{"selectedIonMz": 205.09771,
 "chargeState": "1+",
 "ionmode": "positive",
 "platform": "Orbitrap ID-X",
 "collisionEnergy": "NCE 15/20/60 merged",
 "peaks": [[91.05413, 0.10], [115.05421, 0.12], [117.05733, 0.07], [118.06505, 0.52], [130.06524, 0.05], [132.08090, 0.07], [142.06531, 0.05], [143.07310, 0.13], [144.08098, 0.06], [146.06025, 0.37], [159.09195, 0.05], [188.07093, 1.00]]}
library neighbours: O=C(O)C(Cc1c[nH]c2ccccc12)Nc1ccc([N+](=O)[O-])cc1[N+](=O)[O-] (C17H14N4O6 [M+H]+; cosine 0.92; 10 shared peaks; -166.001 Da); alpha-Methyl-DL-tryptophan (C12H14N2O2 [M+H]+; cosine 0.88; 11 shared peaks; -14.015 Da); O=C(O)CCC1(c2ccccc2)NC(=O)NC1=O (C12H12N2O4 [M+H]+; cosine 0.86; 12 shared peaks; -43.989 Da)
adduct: [M+H]+
neutral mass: 204.0899
formula: C11H12N2O2
fragments: 188.07093 C11H10NO2+; 143.07310 C10H9N+; 118.06505 C8H8N+; 117.05733 C8H7N+; 115.05421 C9H7+
smiles: NC(Cc1c[nH]c2ccccc12)C(=O)O
name: tryptophan
